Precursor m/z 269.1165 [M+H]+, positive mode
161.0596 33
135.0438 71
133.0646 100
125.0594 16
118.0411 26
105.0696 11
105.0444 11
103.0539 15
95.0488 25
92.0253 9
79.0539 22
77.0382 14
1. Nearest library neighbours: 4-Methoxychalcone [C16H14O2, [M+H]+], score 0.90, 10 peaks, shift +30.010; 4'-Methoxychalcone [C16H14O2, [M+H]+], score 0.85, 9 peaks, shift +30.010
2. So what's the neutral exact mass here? 268.1099
3. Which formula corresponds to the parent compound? C17H16O3
4. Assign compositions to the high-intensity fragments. 161.0596 C10H9O2+; 135.0438 C8H7O2+; 133.0646 C9H9O+
5. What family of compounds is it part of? Chalcones and dihydrochalcones
6. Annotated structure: COc1ccc(C=CC(=O)c2ccc(OC)cc2)cc1
7. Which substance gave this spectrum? 4,4'-Dimethoxychalcone
8. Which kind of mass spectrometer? Orbitrap ID-X
9. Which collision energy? 60% (normalized)
